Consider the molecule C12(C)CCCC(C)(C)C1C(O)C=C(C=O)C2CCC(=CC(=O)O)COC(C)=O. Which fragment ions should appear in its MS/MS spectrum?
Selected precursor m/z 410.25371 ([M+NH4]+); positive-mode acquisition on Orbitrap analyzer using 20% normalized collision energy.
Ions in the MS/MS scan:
123.11652 = 0.08 <C9H15+>, 187.14816 = 0.08 <C14H19+>, 215.10648 = 0.19 <C14H15O2+>, 269.19025 = 0.10 <C19H25O+>, 271.16901 = 0.05 <C18H23O2+>
285.18552 = 0.23 <C19H25O2+>, 287.20068 = 0.06 <C19H27O2+>, 297.18512 = 0.41 <C20H25O2+>, 315.19577 = 0.77 <C20H27O3+>, 333.20615 = 1.00 <C20H29O4+>
357.20587 = 0.09 <C22H29O4+>, 375.21735 = 0.10 <C22H31O5+>
